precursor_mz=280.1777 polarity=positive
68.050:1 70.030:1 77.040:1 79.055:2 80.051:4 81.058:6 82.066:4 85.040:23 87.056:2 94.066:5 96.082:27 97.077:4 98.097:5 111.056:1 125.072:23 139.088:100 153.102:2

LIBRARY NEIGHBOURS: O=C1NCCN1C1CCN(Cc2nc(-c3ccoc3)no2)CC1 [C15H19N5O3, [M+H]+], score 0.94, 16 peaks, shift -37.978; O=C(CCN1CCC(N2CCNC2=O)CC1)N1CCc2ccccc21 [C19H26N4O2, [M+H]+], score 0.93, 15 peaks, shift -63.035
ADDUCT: [M+H]+
NEUTRAL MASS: 279.1695
FORMULA: C13H21N5O2
FRAGMENTS: 139.088 C7H11N2O+; 125.072 C6H9N2O+; 98.097 C6H12N+; 96.082 C6H10N+; 94.066 C6H8N+; 85.040 C3H5N2O+; 81.058 C5H7N+; 80.051 C5H6N+
GROUPS: tertiary amine, urea, piperidine
SMILES: CCc1noc(CN2CCC(N3CCNC3=O)CC2)n1
NAME: 1-{1-[(3-ethyl-1,2,4-oxadiazol-5-yl)methyl]piperidin-4-yl}imidazolidin-2-one
INSTRUMENT: Bruker timsTOF Pro 2
COLLISION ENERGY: 60 eV
CCS: 165.4
